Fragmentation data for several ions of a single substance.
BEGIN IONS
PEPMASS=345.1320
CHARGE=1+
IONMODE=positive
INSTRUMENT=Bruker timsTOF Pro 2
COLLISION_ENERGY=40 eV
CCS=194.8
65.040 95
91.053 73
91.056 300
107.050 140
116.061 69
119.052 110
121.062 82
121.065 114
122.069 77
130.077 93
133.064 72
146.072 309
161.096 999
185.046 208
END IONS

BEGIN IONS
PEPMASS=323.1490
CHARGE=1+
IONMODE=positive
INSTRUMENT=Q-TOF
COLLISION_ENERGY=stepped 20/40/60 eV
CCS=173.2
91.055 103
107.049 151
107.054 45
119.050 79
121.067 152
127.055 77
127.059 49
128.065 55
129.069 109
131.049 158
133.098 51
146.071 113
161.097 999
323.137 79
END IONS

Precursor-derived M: 322.1428 from 345.1320 as [M+Na]+; 322.1417 from 323.1490 as [M+H]+.
Formula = C18H18N4O2
Fragments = from the [M+H]+ precursor, 161.097 C11H13O+; 131.049 C9H7O+; 129.069 C10H9+; 121.067 C8H9O+; 107.049 C7H7O+
Smiles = COc1ccc(C(NC(=O)c2cn3cccnc3n2)C2CC2)cc1
